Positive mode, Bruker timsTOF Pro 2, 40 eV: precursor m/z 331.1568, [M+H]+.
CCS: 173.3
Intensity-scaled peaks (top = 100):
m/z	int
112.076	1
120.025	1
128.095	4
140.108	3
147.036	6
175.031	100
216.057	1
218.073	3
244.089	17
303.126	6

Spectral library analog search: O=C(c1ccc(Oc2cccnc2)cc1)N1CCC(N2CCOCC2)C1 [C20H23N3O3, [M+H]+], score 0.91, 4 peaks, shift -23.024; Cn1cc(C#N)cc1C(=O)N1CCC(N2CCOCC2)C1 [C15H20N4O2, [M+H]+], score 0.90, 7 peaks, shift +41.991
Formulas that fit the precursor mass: C17H19FN4O2 (+1.0 ppm), C10H19FN10S (-1.1 ppm), C14H23ClF4N2 (+2.8 ppm); 49 CHNOPSFCl formulas within 10 ppm
Formula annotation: C17H19FN4O2
Precursor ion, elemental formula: C17H20FN4O2+
Determine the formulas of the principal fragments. 303.126 C15H16FN4O2+, 244.089 C13H11FN3O+, 175.031 C9H4FN2O+, 147.036 C8H4FN2+, 128.095 C6H12N2O+
Translate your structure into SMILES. c1c(F)c(C(=O)N2CCC(N3CCOCC3)C2)cc2nccnc12
So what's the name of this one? 6-fluoro-7-[3-(morpholin-4-yl)pyrrolidine-1-carbonyl]quinoxaline
